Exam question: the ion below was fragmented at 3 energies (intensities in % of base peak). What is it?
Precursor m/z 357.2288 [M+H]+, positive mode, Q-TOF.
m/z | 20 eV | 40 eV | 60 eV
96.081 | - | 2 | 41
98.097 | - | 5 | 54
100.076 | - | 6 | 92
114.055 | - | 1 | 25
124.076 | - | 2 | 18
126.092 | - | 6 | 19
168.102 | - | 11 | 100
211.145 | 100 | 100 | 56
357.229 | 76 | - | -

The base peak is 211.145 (C11H19N2O2+) when the collision energy is low and 168.102 (C9H14NO2+) when it is high.
Question: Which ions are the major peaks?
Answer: 211.145 C11H19N2O2+, 168.102 C9H14NO2+, 126.092 C7H12NO+, 124.076 C7H10NO+, 114.055 C5H8NO2+, 100.076 C5H10NO+, 98.097 C6H12N+, 96.081 C6H10N+
Question: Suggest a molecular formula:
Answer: C20H28N4O2
Question: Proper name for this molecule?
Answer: 1-methyl-2-{2-[3-(morpholine-4-carbonyl)piperidin-1-yl]ethyl}-1H-1,3-benzodiazole
Question: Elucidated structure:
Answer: C1CCN(CCc2nc3ccccc3n2C)CC1C(=O)N1CCOCC1
